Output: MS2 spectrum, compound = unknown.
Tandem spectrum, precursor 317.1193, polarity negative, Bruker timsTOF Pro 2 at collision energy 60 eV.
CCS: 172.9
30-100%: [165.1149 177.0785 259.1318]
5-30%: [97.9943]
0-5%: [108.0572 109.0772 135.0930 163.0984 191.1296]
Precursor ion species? [M-H]-
Peak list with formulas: 177.0785 C8H9N4O-; 165.1149 C8H13N4-; 135.0930 C8H11N2-; 97.9943 C3H2N2S-
So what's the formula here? C14H18N6OS
Sum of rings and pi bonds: 9
Which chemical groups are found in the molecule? urea; piperidine; thiazole
SMILES: O=C(Nc1nccs1)N1CCC(c2nnc3n2CCC3)CC1
Can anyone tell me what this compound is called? 4-{5H,6H,7H-pyrrolo[2,1-c][1,2,4]triazol-3-yl}-N-(1,3-thiazol-2-yl)piperidine-1-carboxamide
